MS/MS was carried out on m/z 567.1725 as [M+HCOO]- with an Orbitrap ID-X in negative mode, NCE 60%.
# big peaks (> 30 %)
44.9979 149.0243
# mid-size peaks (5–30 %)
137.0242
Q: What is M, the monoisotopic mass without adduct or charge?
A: 522.1737
Q: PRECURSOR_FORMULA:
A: C26H31O14-
Q: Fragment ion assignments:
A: 149.0243 C8H5O3-, 44.9979 CHO2-
Q: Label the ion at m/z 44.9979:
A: CHO2-
Q: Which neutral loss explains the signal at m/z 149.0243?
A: C18H26O11
Q: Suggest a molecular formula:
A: C25H30O12
Q: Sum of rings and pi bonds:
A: 11
Q: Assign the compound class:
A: Tannins
Q: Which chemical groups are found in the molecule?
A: ester; alcohol; methoxy; glycoside; benzene ring
Q: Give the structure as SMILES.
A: COC(=O)c1c(C)cc(OC(=O)c2c(C)cc(OC)cc2OC)cc1OC1OC(CO)C(O)C(O)C1O
